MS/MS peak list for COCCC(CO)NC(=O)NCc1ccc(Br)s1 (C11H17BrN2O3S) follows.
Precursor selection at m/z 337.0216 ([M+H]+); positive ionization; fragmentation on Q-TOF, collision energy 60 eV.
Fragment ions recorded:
+ 0-5% | 68.9800 138.0018 [C6H4NOS+] 74.0619 [C3H8NO+]
++ 5-30% | 94.9947 [C5H3S+] 69.9876 85.0643 [C5H9O+] 70.0663 [C4H8N+]
+++ 30-100% | 96.0029 [C5H4S+] 174.9215 [C5H4BrS+]
Ion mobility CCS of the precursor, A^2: 166.2
